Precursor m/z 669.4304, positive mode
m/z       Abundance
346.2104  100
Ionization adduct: [2M+Na]+. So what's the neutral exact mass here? 323.2209. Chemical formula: C17H29N3O3. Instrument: Bruker timsTOF Pro 2. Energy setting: 40 eV. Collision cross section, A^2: 264.6.
